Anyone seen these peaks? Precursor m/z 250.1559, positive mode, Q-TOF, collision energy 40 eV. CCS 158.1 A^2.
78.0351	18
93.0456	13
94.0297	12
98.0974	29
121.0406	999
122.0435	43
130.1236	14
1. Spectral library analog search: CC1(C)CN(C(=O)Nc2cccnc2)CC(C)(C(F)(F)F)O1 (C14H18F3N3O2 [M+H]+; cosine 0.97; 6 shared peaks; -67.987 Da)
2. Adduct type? [M+H]+
3. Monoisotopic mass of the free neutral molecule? 249.1477
4. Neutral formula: C13H19N3O2
5. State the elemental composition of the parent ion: C13H20N3O2+
6. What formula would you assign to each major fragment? 121.0406 C6H5N2O+
7. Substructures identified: methoxy; urea; pyridine; piperidine
8. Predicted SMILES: COCC1CCCN(C(=O)Nc2cccnc2)C1
